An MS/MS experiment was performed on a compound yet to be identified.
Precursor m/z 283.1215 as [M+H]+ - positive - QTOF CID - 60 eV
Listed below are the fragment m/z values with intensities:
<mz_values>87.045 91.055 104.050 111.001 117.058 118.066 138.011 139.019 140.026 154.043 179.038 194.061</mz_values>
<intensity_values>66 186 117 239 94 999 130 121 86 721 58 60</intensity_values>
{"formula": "C14H19ClN2O2", "name": "4-[4-(3-chlorophenyl)piperazin-1-yl]butanoic acid", "smiles": "O=C(O)CCCN1CCN(c2cccc(Cl)c2)CC1"}
